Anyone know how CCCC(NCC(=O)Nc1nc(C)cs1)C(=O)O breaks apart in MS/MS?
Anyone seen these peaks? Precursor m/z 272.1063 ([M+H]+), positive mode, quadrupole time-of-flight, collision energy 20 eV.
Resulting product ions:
ion 115.0327: 100.0, ion 226.1015: 64.9, ion 272.1064: 29.7, ion 130.0865: 25.3, ion 155.0276: 12.5, ion 169.0797: 8.7, ion 102.0918: 8.5, ion 84.0808: 8.1, ion 117.0288: 5.1, ion 112.0761: 2.3, ion 127.0330: 2.2.
Collision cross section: 160.0
